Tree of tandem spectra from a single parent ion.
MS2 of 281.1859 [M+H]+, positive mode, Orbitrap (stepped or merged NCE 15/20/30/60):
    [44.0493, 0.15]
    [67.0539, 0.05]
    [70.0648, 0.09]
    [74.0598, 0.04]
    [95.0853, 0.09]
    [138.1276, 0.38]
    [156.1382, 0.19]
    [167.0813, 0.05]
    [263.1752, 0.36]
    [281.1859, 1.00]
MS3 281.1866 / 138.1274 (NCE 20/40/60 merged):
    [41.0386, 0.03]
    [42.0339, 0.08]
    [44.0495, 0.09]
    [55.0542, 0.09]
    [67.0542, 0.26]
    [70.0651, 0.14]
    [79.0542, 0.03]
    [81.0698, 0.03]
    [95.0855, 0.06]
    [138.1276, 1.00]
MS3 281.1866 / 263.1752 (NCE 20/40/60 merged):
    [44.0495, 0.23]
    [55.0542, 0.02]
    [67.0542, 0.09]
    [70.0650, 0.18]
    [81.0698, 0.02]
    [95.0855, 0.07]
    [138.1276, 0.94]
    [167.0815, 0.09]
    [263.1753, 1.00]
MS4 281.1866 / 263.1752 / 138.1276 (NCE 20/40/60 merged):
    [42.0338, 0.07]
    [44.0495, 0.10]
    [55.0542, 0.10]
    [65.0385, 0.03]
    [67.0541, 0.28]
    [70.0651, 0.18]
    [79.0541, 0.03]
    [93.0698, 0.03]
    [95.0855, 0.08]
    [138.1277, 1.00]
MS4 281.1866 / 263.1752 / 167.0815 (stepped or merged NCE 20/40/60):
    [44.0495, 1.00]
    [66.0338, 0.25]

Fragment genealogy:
C15H25N2O3+, minus C6H9NO3 gives C9H16N+
C15H25N2O3+, minus H2O gives C15H23N2O2+, minus C6H7NO2 gives C9H16N+
C15H25N2O3+, minus H2O gives C15H23N2O2+, minus C7H12 gives C8H11N2O2+
FORMULA	C15H24N2O3
SMILES	CC(C)(O)C1CCN(Cc2noc3c2COCC3)CC1
